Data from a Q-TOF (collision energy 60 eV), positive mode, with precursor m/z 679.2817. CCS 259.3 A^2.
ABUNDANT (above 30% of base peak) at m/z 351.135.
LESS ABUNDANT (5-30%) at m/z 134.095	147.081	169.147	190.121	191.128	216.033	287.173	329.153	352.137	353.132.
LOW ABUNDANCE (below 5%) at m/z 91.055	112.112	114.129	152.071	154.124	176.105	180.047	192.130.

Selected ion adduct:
[2M+Na]+
Which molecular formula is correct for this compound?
C15H24N2O4S
Precursor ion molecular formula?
C30H48N4NaO8S2+
Key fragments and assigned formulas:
351.135 C15H24N2NaO4S+; 190.121 C10H17NNaO+; 134.095 C7H13NNa+
Structure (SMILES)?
Cc1cc(CS(=O)(=O)C(C)C(=O)N2CC(C)CC(C)C2)no1
